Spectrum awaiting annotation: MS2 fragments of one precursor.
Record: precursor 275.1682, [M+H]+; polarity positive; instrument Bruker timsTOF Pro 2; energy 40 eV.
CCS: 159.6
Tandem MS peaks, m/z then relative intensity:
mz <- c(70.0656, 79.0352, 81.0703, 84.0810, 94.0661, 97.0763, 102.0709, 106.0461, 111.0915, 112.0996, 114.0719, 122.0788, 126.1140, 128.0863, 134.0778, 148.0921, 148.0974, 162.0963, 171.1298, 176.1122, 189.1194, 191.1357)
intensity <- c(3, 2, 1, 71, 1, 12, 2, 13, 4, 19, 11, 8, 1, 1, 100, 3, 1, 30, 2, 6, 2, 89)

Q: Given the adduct [M+H]+, what is the neutral mass? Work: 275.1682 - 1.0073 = 274.1609 Da.
For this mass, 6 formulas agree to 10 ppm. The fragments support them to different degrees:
C14H24ClFN2 -1.0 ppm, 34%
C12H20F2N4O +1.5 ppm, 100%
C14H26O3S +2.4 ppm, 5%
C15H19FN4 +5.6 ppm, 34%
C12H23FN4S -6.6 ppm, 34%
Note: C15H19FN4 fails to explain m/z 134.0778, but C12H20F2N4O accounts for it as C6H10F2N+.
Fragments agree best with C12H20F2N4O, which has 4 rings plus double bonds and a +1.5 ppm error.
Peak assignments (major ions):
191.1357 C9H17F2N2+, loss of C3H4N2O
162.0963 C7H12F2N2+, loss of C5H9N2O
134.0778 C6H10F2N+, loss of C6H11N3O
112.0996 C6H12N2+, loss of C6H9F2N2O
106.0461 C4H6F2N+, loss of C8H15N3O
97.0763 C5H9N2+, loss of C7H12F2N2O
84.0810 C5H10N+, loss of C7H11F2N3O
It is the C12H20F2N4O compound drawn as Cc1noc(C(C)N2CCN(CC(C)(F)F)CC2)n1.
